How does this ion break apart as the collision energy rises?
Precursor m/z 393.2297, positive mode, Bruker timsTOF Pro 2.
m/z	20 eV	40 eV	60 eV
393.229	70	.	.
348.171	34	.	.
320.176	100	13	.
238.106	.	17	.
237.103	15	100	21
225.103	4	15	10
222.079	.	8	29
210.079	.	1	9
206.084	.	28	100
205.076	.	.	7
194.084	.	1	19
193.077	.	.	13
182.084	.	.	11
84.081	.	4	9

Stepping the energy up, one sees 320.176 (C20H22N3O+) lose its lead to 206.084 (C14H10N2+).
1. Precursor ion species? [M+H]+
2. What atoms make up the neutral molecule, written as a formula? C23H28N4O2
3. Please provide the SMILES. CCNC(=O)C1(NCc2nc3ccccc3n2-c2ccc(OC)cc2)CCCC1
